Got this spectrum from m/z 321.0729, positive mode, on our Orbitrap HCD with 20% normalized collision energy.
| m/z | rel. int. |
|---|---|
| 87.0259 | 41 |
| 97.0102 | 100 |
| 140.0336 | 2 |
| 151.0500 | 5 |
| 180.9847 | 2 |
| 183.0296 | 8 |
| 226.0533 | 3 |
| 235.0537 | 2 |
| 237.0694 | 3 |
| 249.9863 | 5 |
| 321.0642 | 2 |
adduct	[M+H]+
neutral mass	320.0653
fragments	151.0500 C7H7N2O2+, 97.0102 C5H5S+, 87.0259 C4H7S+
formula	C15H16N2O2S2
smiles	O=C(NCc1cccs1)c1cccnc1OC1CCSC1
